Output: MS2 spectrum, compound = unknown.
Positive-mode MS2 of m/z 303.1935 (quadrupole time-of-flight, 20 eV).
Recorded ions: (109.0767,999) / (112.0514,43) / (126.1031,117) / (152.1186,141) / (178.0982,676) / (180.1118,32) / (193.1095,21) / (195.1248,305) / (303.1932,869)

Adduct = [M+H]+
Formula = C15H22N6O
Smiles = C(=O)(Nc1cnc(C(C)(C)C)nc1)NC(C)c1cnn(C)c1
Name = 1-(2-tert-butylpyrimidin-5-yl)-3-[1-(1-methyl-1H-pyrazol-4-yl)ethyl]urea
